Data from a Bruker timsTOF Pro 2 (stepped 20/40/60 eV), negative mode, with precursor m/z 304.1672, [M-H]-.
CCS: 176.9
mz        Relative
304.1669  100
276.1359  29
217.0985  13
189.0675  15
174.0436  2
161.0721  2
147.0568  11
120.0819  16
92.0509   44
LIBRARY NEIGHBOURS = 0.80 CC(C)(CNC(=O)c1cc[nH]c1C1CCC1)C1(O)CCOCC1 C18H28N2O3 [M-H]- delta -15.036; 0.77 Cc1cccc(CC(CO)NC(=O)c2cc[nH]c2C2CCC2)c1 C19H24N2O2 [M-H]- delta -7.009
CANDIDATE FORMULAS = C16H23N3O3 (+1.8 ppm), C14H25F2N3S (+2.5 ppm), C10H24N7O2P (+5.1 ppm), C13H27N3O3S (-9.3 ppm); 15 CHNOPSFCl formulas within 10 ppm
FORMULA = C16H23N3O3
NEUTRAL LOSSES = C2H4 (ethylene) to 276.1359, C4H9NO (morpholine) to 217.0985
SMILES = CC(NC(=O)c1cc[nH]c1C1CCC1)C(=O)N1CCOCC1
